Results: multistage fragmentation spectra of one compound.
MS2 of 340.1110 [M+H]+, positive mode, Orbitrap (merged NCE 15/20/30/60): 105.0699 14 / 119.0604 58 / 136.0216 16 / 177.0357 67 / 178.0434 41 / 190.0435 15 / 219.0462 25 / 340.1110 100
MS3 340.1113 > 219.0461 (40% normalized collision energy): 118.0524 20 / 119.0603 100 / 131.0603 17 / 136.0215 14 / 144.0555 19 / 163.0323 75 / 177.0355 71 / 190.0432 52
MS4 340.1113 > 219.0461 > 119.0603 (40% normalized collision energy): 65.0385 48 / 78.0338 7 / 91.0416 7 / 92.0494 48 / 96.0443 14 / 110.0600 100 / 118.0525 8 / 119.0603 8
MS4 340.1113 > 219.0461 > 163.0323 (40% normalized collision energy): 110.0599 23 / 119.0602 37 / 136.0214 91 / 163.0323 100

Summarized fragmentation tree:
C18H18N3O2S+ -(C8H9O)-> C10H9N3OS+ -(C2H2NO)-> C8H7N2S+
Formula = C18H17N3O2S
Smiles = Cc1ccc(OCC(=O)Nc2ncc(-c3ccccn3)s2)c(C)c1
